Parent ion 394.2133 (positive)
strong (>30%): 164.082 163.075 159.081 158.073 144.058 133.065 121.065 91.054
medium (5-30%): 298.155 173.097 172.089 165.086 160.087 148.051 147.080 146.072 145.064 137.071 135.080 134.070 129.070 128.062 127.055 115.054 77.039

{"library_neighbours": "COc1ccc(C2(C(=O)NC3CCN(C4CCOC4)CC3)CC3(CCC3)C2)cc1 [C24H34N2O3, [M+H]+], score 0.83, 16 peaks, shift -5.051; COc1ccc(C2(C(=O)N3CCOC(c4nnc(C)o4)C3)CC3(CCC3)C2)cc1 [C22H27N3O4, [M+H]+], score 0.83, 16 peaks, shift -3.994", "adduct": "[M+H]+", "formula": "C23H27N3O3", "precursor_ion": "C23H28N3O3+", "fragments": "164.082 C8H10N3O+, 159.081 C11H11O+, 144.058 C8H6N3+, 133.065 C9H9O+, 121.065 C8H9O+", "rdbe": "12", "smiles": "COc1ccc(C2(C(=O)N3CCc4nn(C)c(=O)cc4C3)CC3(CCC3)C2)cc1", "instrument": "Bruker timsTOF Pro 2", "collision_energy": "60 eV", "ccs": "188.5"}
